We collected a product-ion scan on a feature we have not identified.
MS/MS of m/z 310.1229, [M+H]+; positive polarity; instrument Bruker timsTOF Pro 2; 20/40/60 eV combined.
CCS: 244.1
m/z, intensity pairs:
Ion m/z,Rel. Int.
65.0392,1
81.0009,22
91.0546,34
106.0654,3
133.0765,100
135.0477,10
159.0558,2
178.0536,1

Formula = C14H19N3O3S
Groups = aniline nitrogen, benzene ring
Smiles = Cc1ccc(-c2noc(NC(C)CCS(C)(=O)=O)n2)cc1
